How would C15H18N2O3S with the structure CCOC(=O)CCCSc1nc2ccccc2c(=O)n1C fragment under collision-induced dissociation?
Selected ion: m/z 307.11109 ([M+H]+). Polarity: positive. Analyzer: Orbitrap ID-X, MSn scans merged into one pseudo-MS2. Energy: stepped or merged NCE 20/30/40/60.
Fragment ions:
Ion m/z        INTENSITY [%]  Annotation
43.01772       16             C2H3O+
45.03338       17             C2H5O+
87.04369       100            C4H7O2+
115.07488      67             C6H11O2+
307.10969      7              C15H19N2O3S+
